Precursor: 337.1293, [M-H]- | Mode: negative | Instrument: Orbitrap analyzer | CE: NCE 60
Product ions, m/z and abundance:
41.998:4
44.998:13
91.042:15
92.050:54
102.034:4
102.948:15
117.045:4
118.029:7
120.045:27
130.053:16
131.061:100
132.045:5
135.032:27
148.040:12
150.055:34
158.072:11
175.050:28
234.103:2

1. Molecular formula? C18H18N4O3
2. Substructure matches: ester, amide, methoxy, secondary amine, benzene ring, imidazole
3. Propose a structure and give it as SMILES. COC(=O)c1ccccc1NC(=O)CNCn1cnc2ccccc21
